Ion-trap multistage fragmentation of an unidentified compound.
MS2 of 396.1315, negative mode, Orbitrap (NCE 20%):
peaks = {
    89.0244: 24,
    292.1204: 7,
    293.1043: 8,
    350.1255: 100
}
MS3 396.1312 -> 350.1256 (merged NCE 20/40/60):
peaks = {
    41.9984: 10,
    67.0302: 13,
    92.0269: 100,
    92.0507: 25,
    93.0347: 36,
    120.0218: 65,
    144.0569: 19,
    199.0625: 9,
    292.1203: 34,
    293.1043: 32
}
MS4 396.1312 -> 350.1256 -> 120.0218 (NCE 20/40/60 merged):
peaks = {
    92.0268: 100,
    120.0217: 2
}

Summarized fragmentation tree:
C19H18N5O5- -(CH2O2)-> C18H16N5O3- -(C11H12N5O)-> C7H4O2-
{"adduct": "[M+HCOO]-", "formula": "C18H17N5O3", "smiles": "NC(=O)COc1ccc(C(=O)NCc2ccnc(-n3ccnc3)c2)cc1"}
